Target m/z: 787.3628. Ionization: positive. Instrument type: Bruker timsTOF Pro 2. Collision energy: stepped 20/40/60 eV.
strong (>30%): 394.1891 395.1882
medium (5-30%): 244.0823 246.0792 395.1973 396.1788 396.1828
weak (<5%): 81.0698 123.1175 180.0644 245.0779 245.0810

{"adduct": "[2M+H]+", "neutral_mass": "393.1774", "precursor_ion": "C42H57F2N2O6S2+", "fragments": "123.1175 C9H15+; 81.0698 C6H9+", "formula": "C21H28FNO3S", "rdbe": "8", "name": "4-(4-fluorobenzenesulfonyl)-1-{spiro[3.5]nonane-7-carbonyl}piperidine", "smiles": "O=C(C1CCC2(CCC2)CC1)N1CCC(S(=O)(=O)c2ccc(F)cc2)CC1"}
